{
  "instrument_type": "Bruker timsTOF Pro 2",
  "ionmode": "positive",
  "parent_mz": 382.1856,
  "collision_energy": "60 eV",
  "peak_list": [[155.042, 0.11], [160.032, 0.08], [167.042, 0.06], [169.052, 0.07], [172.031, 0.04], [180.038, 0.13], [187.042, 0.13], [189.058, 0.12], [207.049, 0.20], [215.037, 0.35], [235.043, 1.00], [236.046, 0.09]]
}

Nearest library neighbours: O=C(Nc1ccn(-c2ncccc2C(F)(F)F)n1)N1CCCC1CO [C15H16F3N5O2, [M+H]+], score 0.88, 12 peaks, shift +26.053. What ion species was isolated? [M+H]+. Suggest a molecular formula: C18H22F3N5O. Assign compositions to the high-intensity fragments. 235.043 C10H5F2N4O+; 215.037 C10H4FN4O+; 172.031 C9H3FN3+. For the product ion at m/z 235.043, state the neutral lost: C8H18FN. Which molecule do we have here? 3,3-dimethyl-2-(propan-2-yl)-N-{1-[3-(trifluoromethyl)pyridin-2-yl]-1H-pyrazol-3-yl}azetidine-1-carboxamide. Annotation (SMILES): CC(C)C1N(C(=O)Nc2ccn(-c3ncccc3C(F)(F)F)n2)CC1(C)C.
